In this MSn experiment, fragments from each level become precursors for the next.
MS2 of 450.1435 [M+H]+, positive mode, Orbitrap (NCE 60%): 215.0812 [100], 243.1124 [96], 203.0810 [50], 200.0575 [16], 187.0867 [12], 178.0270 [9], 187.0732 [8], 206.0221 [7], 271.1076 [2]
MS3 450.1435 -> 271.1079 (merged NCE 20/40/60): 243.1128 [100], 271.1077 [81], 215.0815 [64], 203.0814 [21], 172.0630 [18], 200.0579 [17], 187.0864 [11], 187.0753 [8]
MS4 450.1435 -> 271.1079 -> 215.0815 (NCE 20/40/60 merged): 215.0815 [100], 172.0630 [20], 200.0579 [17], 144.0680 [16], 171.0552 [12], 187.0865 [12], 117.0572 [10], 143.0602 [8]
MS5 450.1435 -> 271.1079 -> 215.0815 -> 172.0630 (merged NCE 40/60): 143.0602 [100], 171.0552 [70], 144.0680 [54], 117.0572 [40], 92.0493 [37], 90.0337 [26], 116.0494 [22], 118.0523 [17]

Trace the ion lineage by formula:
C22H20F4N3O3+ -(C7H5F4N)-> C15H15N2O3+ -(C3H4O)-> C12H11N2O2+ -(C2H3O)-> C10H8N2O+
FORMULA	C22H19F4N3O3
SMILES	COc1ccc(-c2ccc(=O)n(CCCC(=O)Nc3ccc(F)c(C(F)(F)F)c3)n2)cc1
